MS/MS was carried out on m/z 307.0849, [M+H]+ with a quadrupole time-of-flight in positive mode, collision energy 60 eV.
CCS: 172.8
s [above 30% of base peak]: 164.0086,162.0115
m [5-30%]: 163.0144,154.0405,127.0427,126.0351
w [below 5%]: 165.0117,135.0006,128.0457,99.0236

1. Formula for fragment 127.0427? C9H5N+
2. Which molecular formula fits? C15H15ClN2O3
3. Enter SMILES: O=C(NCC1COCCO1)c1ccc2ccc(Cl)cc2n1
